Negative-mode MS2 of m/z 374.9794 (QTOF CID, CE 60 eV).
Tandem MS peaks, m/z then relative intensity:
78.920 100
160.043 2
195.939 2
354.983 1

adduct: [M-H]-
formula: C16H10BrFN2O3
fragments: 78.920 Br-
smiles: C(=O)(Nc1ccc(Br)cc1F)c1ccc2c(c1)C(=O)N(C)C2=O
